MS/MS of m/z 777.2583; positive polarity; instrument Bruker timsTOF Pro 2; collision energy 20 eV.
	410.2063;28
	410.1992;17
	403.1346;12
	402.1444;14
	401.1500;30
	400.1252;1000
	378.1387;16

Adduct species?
[2M+Na]+
Predicted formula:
C19H18F3N3O2
